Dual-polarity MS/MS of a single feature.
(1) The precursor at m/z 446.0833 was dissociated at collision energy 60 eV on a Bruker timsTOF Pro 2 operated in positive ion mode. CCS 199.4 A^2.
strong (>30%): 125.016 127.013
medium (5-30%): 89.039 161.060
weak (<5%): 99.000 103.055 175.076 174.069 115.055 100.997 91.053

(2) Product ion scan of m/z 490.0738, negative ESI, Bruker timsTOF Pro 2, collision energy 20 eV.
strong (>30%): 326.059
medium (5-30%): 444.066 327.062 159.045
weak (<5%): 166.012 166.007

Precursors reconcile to 445.0760 from 446.0833 as [M+H]+, 445.0756 from 490.0738 as [M+HCOO]-.
formula	C22H20ClNO5S
fragments	from the [M+H]+ precursor, 161.060 C10H9O2+; 125.016 C7H6Cl+; 89.039 C7H5+
smiles	Cc1ccc2c(=O)cc(C(=O)N(Cc3ccccc3Cl)C3CCS(=O)(=O)C3)oc2c1
name	N-[(2-chlorophenyl)methyl]-N-(1,1-dioxo-1lambda6-thiolan-3-yl)-7-methyl-4-oxo-4H-chromene-2-carboxamide
